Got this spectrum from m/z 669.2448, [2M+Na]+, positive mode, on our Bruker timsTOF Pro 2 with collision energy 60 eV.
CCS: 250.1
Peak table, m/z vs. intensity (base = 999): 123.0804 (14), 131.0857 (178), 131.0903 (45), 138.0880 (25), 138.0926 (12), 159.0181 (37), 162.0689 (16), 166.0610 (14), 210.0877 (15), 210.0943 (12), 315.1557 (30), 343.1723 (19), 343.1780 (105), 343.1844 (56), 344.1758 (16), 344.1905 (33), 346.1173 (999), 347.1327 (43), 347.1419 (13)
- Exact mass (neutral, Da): 323.1270
- Looking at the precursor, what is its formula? C36H34N6NaO6+
- Formula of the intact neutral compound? C18H17N3O3
- Sum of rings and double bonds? 12
- What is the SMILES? O=C(NCc1noc(-c2ccco2)n1)C1CCCc2ccccc21
